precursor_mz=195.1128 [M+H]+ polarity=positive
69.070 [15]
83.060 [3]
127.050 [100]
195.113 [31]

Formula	C10H14N2O2
Precursor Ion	C10H15N2O2+
Groups	carboxylic acid, pyrazole
Smiles	Cc1c(C(=O)O)cnn1C1CCCC1
Instrument	Orbitrap ID-X
Collision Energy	NCE 20%
